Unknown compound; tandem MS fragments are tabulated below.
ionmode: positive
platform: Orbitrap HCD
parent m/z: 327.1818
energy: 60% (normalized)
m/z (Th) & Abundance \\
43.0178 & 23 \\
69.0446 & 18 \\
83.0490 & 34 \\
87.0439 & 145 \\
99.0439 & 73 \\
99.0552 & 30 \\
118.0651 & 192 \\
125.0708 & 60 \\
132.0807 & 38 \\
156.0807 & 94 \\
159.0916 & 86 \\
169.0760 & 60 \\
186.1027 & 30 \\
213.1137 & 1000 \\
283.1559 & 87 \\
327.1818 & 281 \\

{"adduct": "[M+H]+", "neutral_mass": "326.1743", "precursor_ion": "C18H23N4O2+", "fragments": "283.1559 C16H19N4O+, 213.1137 C12H13N4+, 87.0439 C4H7O2+", "formula": "C18H22N4O2", "class": "Azaspirodecane derivatives", "smiles": "Cc1cccc(-c2nnc(C)c(N3CCC4(CC3)OCCO4)n2)c1"}
